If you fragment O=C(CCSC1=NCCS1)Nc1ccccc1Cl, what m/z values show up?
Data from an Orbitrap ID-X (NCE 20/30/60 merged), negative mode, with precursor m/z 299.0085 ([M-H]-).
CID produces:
57.975	60
70.066	4
117.979	4	C3H4NS2-
126.011	64
223.064	100
239.006	3	C10H8ClN2OS-
299.009	23	C12H12ClN2OS2-
